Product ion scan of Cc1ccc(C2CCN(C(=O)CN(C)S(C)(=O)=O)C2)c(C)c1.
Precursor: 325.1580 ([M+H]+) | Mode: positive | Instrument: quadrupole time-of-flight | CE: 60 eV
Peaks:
129.071 | 100 C10H9+; 144.094 | 74 C11H12+; 119.086 | 64 C9H11+; 159.117 | 61 C12H15+; 131.086 | 42 C10H11+; 105.071 | 36 C8H9+; 91.055 | 34 C7H7+; 122.028 | 27 C3H8NO2S+; 117.070 | 26 C9H9+; 143.086 | 19 C11H11+; 128.063 | 16 C10H8+; 70.065 | 15 C4H8N+; 78.985 | 15 CH3O2S+; 142.078 | 14 C11H10+; 115.055 | 13 C9H7+; 157.102 | 9 C12H13+; 116.063 | 8 C9H8+; 133.101 | 6 C10H13+; 127.054 | 5 C10H7+; 103.056 | 4 C8H7+
